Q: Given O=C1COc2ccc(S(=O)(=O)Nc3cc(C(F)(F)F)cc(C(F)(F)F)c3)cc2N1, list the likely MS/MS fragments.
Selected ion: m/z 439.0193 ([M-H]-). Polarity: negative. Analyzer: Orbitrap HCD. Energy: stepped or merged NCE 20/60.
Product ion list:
439.0192 ... 100
228.0254 ... 81
333.0479 ... 30
397.0104 ... 26
306.0366 ... 11
227.0175 ... 11
253.0209 ... 11
95.0134 ... 8
